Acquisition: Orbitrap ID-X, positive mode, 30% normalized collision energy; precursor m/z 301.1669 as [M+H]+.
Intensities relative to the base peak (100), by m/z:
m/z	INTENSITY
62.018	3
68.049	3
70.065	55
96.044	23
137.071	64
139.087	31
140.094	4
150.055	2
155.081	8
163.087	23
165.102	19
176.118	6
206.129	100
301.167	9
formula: C16H20N4O2
smiles: c1cncc(OC2CCN(Cc3n[nH]c4c3COCC4)C2)c1
